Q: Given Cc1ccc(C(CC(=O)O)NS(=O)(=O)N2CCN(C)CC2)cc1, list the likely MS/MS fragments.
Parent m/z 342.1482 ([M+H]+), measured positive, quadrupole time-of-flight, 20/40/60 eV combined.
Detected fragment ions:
77.039 148
91.055 194
93.070 518
99.092 184
101.108 990
121.065 999
163.054 680
163.075 127
